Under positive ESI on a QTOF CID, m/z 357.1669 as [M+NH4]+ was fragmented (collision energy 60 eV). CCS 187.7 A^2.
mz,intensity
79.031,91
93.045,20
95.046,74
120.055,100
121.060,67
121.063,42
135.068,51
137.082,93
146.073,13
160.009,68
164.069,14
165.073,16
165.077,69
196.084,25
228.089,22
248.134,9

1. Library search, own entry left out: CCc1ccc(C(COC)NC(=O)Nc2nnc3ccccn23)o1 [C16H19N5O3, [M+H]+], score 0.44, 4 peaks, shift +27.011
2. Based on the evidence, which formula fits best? C17H17N5O3
3. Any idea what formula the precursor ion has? C17H21N6O3+
4. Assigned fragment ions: 165.077 C7H9N4O+, 137.082 C6H9N4+, 135.068 C6H7N4+, 120.055 C6H6N3+, 93.045 C5H5N2+
5. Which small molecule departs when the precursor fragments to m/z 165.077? C10H12N2O2
6. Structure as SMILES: Cn1cc(C(=O)N2CCNC(=O)C2Cc2nc3ccccc3o2)cn1
